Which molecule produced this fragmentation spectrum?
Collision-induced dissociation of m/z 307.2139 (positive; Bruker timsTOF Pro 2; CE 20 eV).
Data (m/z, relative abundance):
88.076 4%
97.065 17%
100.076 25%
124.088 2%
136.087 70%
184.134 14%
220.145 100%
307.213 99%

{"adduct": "[M+H]+", "precursor_ion": "C16H27N4O2+", "diagnostic_ions": "100.076 = methylene-morpholinium", "formula": "C16H26N4O2", "name": "3,6-dimethyl-N-{[3-(morpholin-4-yl)oxan-3-yl]methyl}pyrazin-2-amine", "smiles": "Cc1cnc(C)c(NCC2(N3CCOCC3)CCCOC2)n1"}
